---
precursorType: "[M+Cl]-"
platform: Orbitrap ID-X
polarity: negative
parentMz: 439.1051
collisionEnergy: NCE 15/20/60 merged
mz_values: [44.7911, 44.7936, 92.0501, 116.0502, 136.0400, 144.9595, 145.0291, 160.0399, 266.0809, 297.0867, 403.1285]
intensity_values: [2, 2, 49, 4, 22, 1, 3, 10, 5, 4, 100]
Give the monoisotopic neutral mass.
404.1372
Which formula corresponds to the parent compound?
C23H20N2O5
Main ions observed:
403.1285 C23H19N2O5-; 297.0867 C16H13N2O4-; 160.0399 C9H6NO2-; 136.0400 C7H6NO2-; 116.0502 C8H6N-; 92.0501 C6H6N-
Compound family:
Amino acids, peptides, and analogues
Common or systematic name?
bentiromide
Structure, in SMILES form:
O=C(O)c1ccc(NC(=O)C(Cc2ccc(O)cc2)NC(=O)c2ccccc2)cc1
